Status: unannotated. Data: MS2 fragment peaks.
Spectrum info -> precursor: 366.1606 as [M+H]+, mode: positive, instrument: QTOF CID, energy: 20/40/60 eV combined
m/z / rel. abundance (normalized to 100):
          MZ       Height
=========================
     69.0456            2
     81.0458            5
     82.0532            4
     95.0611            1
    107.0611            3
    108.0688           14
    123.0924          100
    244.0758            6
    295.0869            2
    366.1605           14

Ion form [M+H]+; neutral M computed as 366.1606 - 1.0073 = 365.1533.
Of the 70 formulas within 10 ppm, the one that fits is C16H23N5O3S (+3.2 ppm, RDBE 8).
Proposed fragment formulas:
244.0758 C9H14N3O3S+, loss of C7H10N2
123.0924 C7H11N2+, loss of C9H13N3O3S
108.0688 C6H8N2+, loss of C10H16N3O3S
107.0611 C6H7N2+, loss of C10H17N3O3S
82.0532 C4H6N2+, loss of C12H18N3O3S
81.0458 C4H5N2+, loss of C12H19N3O3S
Fragment-to-structure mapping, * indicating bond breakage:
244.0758 *NS(=O)(=O)c1c[nH]c(C(=O)N2CCCC2)c1
123.0924 *C(c1ncc[nH]1)C(C)C
82.0532 *C(*)c1ncc[nH]1
81.0458 *C(*)c1ncc[nH]1
We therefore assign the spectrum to CC(C)C(NS(=O)(=O)c1c[nH]c(C(=O)N2CCCC2)c1)c1ncc[nH]1, a compound of formula C16H23N5O3S.
